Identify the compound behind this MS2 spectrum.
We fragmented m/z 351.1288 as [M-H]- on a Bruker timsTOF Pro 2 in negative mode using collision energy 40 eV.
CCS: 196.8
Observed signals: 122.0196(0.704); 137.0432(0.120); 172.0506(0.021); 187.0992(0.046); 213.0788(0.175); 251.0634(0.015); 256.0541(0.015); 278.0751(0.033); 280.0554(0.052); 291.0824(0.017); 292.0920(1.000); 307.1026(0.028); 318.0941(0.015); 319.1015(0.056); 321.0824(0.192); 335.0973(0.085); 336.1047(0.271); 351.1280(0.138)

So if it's [M-H]-, the molecule itself is 351.1288 + 1.0073 = 352.1361 Da.
For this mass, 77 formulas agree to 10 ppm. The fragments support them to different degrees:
C19H20N4OS +0.8 ppm, 100%
C9H18F2N10OS +2.0 ppm, 100%
C16H21FN4O2S -2.4 ppm, 96%
Tied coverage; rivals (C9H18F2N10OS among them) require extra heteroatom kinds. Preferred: C19H20N4OS, +0.8 ppm, RDBE 12.
Proposed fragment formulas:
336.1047 C18H16N4OS-, loss of a methyl radical (CH3)
335.0973 C18H15N4OS-, loss of CH4
321.0824 C17H13N4OS-, loss of C2H6
319.1015 C18H15N4S-, loss of CH4O
213.0788 C11H9N4O-, loss of C8H10S
187.0992 C10H11N4-, loss of C9H8OS
137.0432 C8H9S-, loss of C11H10N4O
122.0196 C7H6S-, loss of C12H13N4O
Best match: N-[6-(3,5-dimethyl-1H-pyrazol-1-yl)pyridin-3-yl]-2-methyl-5-(methylsulfanyl)benzamide (C19H20N4OS), SMILES CSc1ccc(C)c(C(=O)Nc2ccc(-n3nc(C)cc3C)nc2)c1
